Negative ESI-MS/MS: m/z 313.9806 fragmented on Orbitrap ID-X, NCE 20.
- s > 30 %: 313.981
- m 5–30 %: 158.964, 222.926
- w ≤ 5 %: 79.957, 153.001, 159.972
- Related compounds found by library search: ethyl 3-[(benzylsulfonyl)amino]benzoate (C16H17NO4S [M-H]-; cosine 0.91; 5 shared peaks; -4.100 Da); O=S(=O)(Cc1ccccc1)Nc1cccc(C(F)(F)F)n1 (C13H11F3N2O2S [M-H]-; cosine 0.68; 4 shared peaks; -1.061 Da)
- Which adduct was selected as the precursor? [M-H]-
- Formulas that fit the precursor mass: C14H3ClF5N (+1.5 ppm), C13H11Cl2NO2S (-2.8 ppm), C7H10Cl2F3NO5 (-3.0 ppm), C11H10Cl2F3NS (+5.0 ppm); 36 CHNOPSFCl formulas within 5 ppm
- Determine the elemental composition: C13H11Cl2NO2S
- Major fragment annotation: 222.926 C6H3Cl2NO2S-, 159.972 C6H4Cl2N-, 158.964 C6H3Cl2N-, 153.001 C7H5O2S-
- Functional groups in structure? aniline nitrogen, sulfonamide, benzene ring, aryl chloride
- Compound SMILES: O=S(=O)(Cc1ccccc1)Nc1ccc(Cl)cc1Cl
